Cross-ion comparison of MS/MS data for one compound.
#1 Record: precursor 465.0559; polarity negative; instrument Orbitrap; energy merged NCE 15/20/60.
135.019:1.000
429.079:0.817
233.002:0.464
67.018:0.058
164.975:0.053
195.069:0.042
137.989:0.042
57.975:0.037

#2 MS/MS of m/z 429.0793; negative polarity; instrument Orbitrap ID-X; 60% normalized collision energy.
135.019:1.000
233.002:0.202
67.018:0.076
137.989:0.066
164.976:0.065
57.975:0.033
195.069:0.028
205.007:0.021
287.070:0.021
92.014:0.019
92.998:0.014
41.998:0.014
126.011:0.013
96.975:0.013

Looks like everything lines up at 430.0865 from 465.0559 as [M+Cl]-; 430.0866 from 429.0793 as [M-H]- neutral.
1. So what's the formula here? C20H19ClN4O3S
2. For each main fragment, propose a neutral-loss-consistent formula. from the [M+Cl]- precursor, 429.079 C20H18ClN4O3S-, 195.069 C10H12ClN2-, 67.018 C4H3O-
3. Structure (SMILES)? O=C(Nc1nc(CC(=O)N2CCN(c3cccc(Cl)c3)CC2)cs1)c1ccco1
